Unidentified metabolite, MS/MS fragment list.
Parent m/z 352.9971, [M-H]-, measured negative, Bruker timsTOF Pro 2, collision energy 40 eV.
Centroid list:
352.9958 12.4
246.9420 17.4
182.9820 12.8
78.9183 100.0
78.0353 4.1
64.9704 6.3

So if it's [M-H]-, the molecule itself is 352.9971 + 1.0073 = 354.0044 Da.
Allowing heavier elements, C14H15BrN2O2S fits at +1.7 ppm (RDBE 8).
The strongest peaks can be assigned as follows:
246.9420 C8H8BrO2S-, loss of C6H6N2
182.9820 C8H8Br-, loss of C6H6N2O2S
78.9183 Br-, loss of C14H14N2O2S; bromide
78.0353 C5H4N-, loss of C9H10BrNO2S
64.9704 HO2S-, loss of C14H13BrN2
Explained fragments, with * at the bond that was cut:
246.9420 *S(=O)(=O)c1cc(C)c(Br)cc1C
182.9820 *c1cc(C)c(Br)cc1C
78.0353 *c1cccnc1
The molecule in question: 4-bromo-2,5-dimethyl-N-[(pyridin-3-yl)methyl]benzene-1-sulfonamide (C14H15BrN2O2S), SMILES Cc1cc(S(=O)(=O)NCc2cccnc2)c(C)cc1Br.
